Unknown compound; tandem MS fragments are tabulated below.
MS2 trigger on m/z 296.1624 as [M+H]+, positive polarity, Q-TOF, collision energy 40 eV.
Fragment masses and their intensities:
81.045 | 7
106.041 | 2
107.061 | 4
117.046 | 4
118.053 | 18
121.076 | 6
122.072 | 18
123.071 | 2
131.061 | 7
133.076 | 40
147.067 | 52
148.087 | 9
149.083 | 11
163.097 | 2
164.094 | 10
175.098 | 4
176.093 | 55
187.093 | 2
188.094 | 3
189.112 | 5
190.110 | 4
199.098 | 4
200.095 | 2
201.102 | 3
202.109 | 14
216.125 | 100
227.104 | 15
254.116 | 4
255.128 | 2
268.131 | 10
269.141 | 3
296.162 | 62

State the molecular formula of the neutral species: C15H17N7
Structural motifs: aniline nitrogen, pyrrolidine, pyrazole, pyrimidine
Resolved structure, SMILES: Cc1nc(N2CCCC2c2ncccn2)c2cnn(C)c2n1
